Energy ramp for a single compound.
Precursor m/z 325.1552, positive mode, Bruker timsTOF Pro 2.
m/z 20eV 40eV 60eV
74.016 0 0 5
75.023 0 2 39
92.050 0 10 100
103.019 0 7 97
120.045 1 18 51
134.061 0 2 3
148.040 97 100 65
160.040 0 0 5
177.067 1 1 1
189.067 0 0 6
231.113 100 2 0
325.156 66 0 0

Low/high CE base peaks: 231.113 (C13H15N2O2+) / 92.050 (C6H6N+).
1. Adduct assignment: [M+H]+
2. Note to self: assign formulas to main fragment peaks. 231.113 C13H15N2O2+, 148.040 C8H6NO2+, 120.045 C7H6NO+, 103.019 C7H3O+, 92.050 C6H6N+, 75.023 C6H3+
3. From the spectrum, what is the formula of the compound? C19H20N2O3
4. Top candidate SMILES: NC(=O)c1cccc(C(=O)N2CCC(Oc3ccccc3)CC2)c1
